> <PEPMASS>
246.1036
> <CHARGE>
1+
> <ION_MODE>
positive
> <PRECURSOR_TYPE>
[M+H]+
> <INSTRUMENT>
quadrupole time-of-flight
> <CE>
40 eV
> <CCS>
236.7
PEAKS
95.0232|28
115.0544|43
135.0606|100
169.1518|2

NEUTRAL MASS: 245.0964
CANDIDATE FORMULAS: C13H12FN3O (-0.5 ppm), C10H13F2N3O2 (-5.1 ppm), C6H9F2N9 (+5.8 ppm), C7H17ClFN3O3 (+8.5 ppm); 14 CHNOPSFCl formulas within 10 ppm
FORMULA: C13H12FN3O
FRAGMENTS: 135.0606 C9H8F+; 115.0544 C9H7+; 95.0232 C4H3N2O+
RDBE: 9
SMILES: O=C(NC1CCc2c(F)cccc21)c1cc[nH]n1
